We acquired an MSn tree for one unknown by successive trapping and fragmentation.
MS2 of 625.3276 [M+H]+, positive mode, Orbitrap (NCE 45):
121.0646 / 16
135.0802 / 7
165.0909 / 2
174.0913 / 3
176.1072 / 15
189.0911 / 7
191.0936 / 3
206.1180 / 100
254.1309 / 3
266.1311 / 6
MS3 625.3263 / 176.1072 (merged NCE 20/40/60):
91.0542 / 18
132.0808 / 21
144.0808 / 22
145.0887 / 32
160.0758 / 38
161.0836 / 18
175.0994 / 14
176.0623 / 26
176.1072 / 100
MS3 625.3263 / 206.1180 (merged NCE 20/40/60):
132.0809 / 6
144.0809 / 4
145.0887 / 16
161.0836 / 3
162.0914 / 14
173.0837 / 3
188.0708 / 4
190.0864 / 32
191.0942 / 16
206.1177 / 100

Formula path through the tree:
C38H45N2O6+, minus C27H31NO5 gives C11H14NO+
C38H45N2O6+, minus C26H29NO4 gives C12H16NO2+
formula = C38H44N2O6
smiles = COc1ccc(CC2c3cc(Oc4cc(CC5c6cc(OC)c(OC)cc6CCN5C)ccc4O)c(OC)cc3CCN2C)cc1
name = Neferine
